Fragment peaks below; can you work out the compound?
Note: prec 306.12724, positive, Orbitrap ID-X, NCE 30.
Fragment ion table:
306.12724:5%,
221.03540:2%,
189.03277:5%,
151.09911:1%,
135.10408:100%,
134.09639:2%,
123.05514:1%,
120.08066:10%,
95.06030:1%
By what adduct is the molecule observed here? [M+H]+
Write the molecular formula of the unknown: C15H19N3O2S
SMILES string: CCc1cccc(C)c1NS(=O)(=O)c1cnc2n1CCC2
